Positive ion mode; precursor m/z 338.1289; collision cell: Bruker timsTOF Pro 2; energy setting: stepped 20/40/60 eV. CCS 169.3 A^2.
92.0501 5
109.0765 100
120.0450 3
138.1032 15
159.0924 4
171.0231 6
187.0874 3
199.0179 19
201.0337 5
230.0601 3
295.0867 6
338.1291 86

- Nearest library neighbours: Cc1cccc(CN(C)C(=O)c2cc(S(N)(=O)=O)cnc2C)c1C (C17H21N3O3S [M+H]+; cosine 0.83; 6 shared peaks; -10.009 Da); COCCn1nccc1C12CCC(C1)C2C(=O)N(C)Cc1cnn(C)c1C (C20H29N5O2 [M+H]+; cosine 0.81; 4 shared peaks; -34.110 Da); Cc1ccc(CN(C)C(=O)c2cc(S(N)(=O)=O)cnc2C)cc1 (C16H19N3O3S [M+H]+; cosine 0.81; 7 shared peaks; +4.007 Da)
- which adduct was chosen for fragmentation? [M+H]+
- Candidate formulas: C12H13F2N9O (+1.5 ppm), C14H19N5O3S (+2.3 ppm), C11H23ClF3N3OS (+4.1 ppm), C12H16FN9S (-5.1 ppm), C18H21ClFNO2 (-8.5 ppm); 63 CHNOPSFCl formulas within 10 ppm
- Best-fit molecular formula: C14H19N5O3S
- Identify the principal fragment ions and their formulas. 199.0179 C7H7N2O3S+, 138.1032 C7H12N3+, 109.0765 C6H9N2+
- How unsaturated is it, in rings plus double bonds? 8
- Best-matching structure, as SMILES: C(=O)(c1cc(S(N)(=O)=O)cnc1C)N(C)Cc1cnn(C)c1C
- What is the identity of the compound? N-[(1,5-dimethyl-1H-pyrazol-4-yl)methyl]-N,2-dimethyl-5-sulfamoylpyridine-3-carboxamide
